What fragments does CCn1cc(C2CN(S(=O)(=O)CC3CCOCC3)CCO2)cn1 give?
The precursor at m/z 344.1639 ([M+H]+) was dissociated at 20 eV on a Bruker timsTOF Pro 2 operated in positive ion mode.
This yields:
> <344.165, 100> C15H26N3O4S+
> <280.203, 3>
> <181.122, 73>
> <163.043, 24> C6H11O3S+
> <150.103, 2> C8H12N3+
> <99.081, 4> C6H11O+
> <97.077, 8> C5H9N2+
CCS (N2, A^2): 182.8
